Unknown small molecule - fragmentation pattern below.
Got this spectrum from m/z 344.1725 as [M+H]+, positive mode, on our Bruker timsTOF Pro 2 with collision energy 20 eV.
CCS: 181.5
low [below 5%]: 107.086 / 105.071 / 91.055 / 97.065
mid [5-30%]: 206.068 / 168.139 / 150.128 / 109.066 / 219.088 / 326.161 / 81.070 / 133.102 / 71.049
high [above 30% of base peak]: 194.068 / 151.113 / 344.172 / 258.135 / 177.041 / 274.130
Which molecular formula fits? C17H21N5O3
SMILES: n1[nH]c2c(=O)n(C)cnc2c1C(=O)N1CC2(CCC2)C1C1CCCO1
